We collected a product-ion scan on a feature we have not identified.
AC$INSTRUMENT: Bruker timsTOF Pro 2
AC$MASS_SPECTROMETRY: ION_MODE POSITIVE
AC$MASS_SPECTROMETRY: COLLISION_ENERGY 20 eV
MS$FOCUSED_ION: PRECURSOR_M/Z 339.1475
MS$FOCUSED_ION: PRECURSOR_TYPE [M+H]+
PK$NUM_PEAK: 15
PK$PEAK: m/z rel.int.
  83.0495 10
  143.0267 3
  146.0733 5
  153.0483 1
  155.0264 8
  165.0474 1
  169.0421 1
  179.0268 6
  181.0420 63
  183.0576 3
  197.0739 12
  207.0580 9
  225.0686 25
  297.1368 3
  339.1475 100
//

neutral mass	338.1397
precursor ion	C17H24ClN2O3+
fragments	225.0686 C12H14ClO2+, 197.0739 C11H14ClO+, 181.0420 C10H10ClO+
formula	C17H23ClN2O3
rdbe	7
groups	lactam, tertiary amine, benzene ring, aryl chloride
smiles	O=C1CCN(Cc2cc(Cl)ccc2OCC2CCCO2)CCN1
name	1-({5-chloro-2-[(oxolan-2-yl)methoxy]phenyl}methyl)-1,4-diazepan-5-one
